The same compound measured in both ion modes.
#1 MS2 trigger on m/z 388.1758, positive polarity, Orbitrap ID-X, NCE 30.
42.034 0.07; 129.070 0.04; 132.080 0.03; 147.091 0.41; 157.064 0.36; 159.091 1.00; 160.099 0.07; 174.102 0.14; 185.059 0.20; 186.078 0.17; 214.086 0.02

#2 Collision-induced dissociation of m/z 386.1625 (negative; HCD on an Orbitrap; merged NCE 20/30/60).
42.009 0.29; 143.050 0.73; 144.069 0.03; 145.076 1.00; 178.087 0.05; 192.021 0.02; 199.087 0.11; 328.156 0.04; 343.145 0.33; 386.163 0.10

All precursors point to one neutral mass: 387.1685 from 388.1758 as [M+H]+; 387.1698 from 386.1625 as [M-H]-.
formula	C22H21N5O2
fragments	from the [M-H]- precursor, 328.156 C20H18N5-; 143.050 C10H7O-
smiles	Cc1ccc(-n2nnnc2CNC(=O)COc2ccc3ccccc3c2)cc1C
